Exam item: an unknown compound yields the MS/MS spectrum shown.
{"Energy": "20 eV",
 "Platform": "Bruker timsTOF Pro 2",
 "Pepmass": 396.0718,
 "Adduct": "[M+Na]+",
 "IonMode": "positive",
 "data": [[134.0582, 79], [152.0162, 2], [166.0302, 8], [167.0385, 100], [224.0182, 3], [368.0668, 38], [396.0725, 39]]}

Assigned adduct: [M+Na]+. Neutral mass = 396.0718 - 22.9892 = 373.0826 Da.
137 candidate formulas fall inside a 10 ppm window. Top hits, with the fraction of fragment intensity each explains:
C12H8F5N9 +0.8 ppm, 100%
C16H12FN5O5 +0.9 ppm, 100%
C17H16FN5S2 -1.4 ppm, 100%
C14H14F3N5O2S +1.5 ppm, 100%
Same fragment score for C14H14F3N5O2S and C12H8F5N9; reported formula C14H14F3N5O2S (error +1.5 ppm, RDBE 9).
Peak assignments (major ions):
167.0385 C6H7N4S+, loss of C8H7F3NNaO2
134.0582 C6H9NNaO+, loss of C8H5F3N4OS
Structural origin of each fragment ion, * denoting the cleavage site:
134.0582 *C1CCCCNC1=O
This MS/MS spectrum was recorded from O=C1NCCCCC1Sc1nnnn1-c1ccc(OC(F)(F)F)cc1, which has the formula C14H14F3N5O2S.
